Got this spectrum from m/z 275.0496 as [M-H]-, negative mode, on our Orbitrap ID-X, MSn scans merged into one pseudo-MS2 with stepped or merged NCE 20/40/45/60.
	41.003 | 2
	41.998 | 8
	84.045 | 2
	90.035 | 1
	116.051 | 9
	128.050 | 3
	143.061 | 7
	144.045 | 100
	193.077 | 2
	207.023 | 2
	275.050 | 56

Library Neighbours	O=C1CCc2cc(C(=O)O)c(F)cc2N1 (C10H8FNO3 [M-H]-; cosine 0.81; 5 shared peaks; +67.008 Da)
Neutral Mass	276.0569
Formula	C13H12N2O3S
Rdbe	9
Smiles	O=C(NS(=O)(=O)c1cccc2ncccc12)C1CC1
